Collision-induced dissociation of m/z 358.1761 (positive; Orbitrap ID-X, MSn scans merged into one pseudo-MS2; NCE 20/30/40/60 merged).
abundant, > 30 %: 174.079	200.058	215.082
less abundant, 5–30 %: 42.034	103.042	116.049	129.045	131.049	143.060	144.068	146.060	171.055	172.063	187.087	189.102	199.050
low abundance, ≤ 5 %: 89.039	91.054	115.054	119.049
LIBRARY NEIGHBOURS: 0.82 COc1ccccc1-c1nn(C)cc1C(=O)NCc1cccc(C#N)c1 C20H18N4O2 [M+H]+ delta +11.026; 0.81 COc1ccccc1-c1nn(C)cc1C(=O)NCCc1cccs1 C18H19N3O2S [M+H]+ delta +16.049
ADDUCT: [M+H]+
NEUTRAL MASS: 357.1689
FORMULA: C19H23N3O4
PRECURSOR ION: C19H24N3O4+
SMILES: COc1ccccc1-c1nn(C)cc1C(=O)NC1CCC(C(=O)O)CC1
NAME: 4-[3-(2-methoxyphenyl)-1-methyl-1H-pyrazole-4-amido]cyclohexane-1-carboxylic acid
